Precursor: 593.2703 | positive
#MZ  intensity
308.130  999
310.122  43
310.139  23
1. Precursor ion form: [2M+Na]+
2. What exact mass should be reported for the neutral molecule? 285.1399
3. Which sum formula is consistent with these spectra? C14H23NO3S
4. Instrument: Bruker timsTOF Pro 2
5. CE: 20 eV
6. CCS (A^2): 235.8
